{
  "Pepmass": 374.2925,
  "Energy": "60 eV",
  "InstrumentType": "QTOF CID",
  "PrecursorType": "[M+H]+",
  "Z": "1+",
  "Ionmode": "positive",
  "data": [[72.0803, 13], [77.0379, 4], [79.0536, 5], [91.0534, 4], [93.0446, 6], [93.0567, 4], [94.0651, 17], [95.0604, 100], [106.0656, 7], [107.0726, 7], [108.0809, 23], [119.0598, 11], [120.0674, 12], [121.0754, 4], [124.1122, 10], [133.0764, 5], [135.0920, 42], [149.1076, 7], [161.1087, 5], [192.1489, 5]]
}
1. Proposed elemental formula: C21H35N5O
2. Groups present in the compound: tertiary amine; urea; piperidine; pyrazole
3. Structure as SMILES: n1(C)cc(C2C(CN(C)C(=O)NCCC3=CCCC3)CCCN2CC)cn1
